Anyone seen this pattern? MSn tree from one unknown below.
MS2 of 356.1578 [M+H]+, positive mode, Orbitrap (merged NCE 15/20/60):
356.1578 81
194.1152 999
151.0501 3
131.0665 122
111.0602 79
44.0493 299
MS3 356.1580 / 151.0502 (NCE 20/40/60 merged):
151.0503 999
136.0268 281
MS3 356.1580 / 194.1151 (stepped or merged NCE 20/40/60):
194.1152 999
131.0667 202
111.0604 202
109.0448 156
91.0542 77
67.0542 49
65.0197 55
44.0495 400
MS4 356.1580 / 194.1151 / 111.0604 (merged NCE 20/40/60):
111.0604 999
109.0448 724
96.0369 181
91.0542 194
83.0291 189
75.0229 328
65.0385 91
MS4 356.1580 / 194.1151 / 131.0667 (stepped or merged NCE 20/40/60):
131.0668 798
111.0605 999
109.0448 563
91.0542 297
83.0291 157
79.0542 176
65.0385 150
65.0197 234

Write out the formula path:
C17H21F3N3O2+, minus C8H6N2O2 gives C9H15F3N+, minus C2H7F2N gives C7H8F+
C17H21F3N3O2+, minus C8H6N2O2 gives C9H15F3N+, minus C2H6FN gives C7H9F2+
What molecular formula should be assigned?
C17H20F3N3O2
Structure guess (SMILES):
CN(Cc1nnc(-c2ccccc2O)o1)C1CCC(C(F)(F)F)CC1
